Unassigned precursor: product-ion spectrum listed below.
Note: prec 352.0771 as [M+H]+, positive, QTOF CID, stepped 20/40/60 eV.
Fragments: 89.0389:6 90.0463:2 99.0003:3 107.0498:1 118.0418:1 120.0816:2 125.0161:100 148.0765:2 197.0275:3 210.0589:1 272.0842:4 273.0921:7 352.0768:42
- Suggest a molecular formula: C17H18ClNO3S
- Which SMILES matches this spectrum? O=S(C)(=O)Cc1ccc(C(=O)N(C)Cc2ccc(Cl)cc2)cc1
